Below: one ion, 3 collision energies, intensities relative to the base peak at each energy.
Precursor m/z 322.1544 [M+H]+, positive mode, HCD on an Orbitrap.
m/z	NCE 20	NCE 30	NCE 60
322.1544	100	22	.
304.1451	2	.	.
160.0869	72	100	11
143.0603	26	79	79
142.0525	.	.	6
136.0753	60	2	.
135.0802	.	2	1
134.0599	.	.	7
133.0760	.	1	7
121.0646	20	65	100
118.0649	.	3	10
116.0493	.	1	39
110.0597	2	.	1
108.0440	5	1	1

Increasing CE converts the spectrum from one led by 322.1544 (C19H20N3O2+) to one led by 121.0646 (C8H9O+).
Give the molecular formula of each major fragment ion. 160.0869 C9H10N3+; 143.0603 C9H7N2+; 136.0753 C8H10NO+; 121.0646 C8H9O+; 118.0649 C8H8N+; 116.0493 C8H6N+. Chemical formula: C19H19N3O2. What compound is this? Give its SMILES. COc1ccc(CCC(=O)NN=Cc2c[nH]c3ccccc23)cc1.
